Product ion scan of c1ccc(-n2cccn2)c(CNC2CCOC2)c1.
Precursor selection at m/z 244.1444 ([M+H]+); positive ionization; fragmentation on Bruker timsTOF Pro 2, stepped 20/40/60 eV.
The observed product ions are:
77.039 9
89.039 2
90.047 3
103.055 14
117.058 17
130.066 52
156.069 4
157.077 100
244.145 12
